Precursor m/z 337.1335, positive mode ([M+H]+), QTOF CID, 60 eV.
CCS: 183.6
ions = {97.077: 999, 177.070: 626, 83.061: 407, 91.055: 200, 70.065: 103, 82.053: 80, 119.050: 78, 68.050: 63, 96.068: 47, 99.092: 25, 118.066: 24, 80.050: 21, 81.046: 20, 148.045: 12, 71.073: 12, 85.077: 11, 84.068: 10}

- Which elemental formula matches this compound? C15H20N4O3S
- What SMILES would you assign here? Cc1cccc(-c2nc(CN3CCN(S(C)(=O)=O)CC3)no2)c1
